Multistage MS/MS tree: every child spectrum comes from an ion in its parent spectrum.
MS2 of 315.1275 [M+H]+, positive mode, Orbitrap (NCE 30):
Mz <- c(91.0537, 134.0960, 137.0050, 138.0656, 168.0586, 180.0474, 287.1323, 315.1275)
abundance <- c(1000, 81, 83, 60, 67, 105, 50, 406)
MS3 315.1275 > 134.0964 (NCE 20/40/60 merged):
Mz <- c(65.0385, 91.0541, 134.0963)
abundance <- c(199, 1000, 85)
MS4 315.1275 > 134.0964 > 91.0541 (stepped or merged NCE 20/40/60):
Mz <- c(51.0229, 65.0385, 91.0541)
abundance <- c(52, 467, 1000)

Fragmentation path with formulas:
C16H19N4OS+ -(C7H7N3OS)-> C9H12N+ -(C2H5N)-> C7H7+
{"formula": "C16H18N4OS", "smiles": "O=C1CN(c2nnc(C3CC3)s2)CCN1Cc1ccccc1", "name": "1-benzyl-4-(5-cyclopropyl-1,3,4-thiadiazol-2-yl)piperazin-2-one"}
